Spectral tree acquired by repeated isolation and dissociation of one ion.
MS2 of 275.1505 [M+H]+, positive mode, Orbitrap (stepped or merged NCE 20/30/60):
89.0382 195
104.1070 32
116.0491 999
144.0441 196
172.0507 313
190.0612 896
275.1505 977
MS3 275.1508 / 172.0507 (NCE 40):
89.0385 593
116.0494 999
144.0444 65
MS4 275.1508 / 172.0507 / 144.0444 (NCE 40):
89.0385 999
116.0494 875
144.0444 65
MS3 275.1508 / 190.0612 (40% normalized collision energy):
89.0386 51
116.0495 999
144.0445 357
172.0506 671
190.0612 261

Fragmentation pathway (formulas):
C14H19N4O2+, minus C5H13NO gives C9H6N3O+, minus N2 gives C9H6NO+
Which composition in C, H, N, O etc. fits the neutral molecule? C14H18N4O2. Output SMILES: C(C)(C)C(CO)NC(=O)c1cc(-c2ccncc2)n[nH]1.
